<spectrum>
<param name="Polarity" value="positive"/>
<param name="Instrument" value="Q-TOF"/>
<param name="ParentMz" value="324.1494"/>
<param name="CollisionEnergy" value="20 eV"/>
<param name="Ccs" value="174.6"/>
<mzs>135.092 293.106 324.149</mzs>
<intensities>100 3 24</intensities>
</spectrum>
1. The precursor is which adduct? [M+H]+
2. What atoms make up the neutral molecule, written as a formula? C14H21N5O2S
3. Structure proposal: O=S(=O)(c1cn(C)c(C)n1)N(C)Cc1cn2c(n1)CCCC2
